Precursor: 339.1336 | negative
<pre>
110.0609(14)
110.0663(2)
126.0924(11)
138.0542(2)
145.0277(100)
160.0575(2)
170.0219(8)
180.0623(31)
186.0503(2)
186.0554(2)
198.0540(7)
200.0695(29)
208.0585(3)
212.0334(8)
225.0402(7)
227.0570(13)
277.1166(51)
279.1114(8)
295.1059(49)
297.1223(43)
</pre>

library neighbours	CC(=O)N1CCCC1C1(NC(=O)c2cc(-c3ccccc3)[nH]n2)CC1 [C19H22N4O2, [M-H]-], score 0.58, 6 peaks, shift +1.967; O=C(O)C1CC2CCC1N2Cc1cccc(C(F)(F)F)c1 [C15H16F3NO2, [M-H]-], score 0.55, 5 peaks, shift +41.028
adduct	[M-H]-
neutral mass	340.1399
formula	C17H19F3N2O2
fragments	297.1223 C15H16F3N2O-; 295.1059 C15H14F3N2O-; 200.0695 C10H9F3N-; 180.0623 C10H8F2N-; 145.0277 C7H4F3-
smiles	CC(=O)N1CCCC1C(=O)NC1(c2ccc(C(F)(F)F)cc2)CC1
instrument	Bruker timsTOF Pro 2
collision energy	40 eV
ccs	177.3
